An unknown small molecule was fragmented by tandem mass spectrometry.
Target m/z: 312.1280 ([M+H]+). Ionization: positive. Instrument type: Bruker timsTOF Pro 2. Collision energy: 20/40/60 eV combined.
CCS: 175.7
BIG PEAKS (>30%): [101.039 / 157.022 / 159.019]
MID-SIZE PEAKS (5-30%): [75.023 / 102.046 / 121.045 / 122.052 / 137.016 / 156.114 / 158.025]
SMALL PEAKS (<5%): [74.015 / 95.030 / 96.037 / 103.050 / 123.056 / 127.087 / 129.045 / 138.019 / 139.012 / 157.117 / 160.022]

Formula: C15H19ClFN3O
Smiles: CC(NCc1nc(C(C)(C)C)no1)c1ccc(F)cc1Cl
